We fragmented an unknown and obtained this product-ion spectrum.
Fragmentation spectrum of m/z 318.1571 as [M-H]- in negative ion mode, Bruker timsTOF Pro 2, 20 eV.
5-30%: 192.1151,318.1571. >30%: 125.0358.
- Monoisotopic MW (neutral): 319.1644
- Annotated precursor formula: C15H20N5O3-
- The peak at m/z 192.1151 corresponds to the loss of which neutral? C5H6N2O2
- Neutral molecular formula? C15H21N5O3
- Present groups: amide, urea, pyridine, morpholine
- Elucidated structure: Cc1nc(N2CCOCC2)ccc1NC(=O)NC1(C(N)=O)CC1
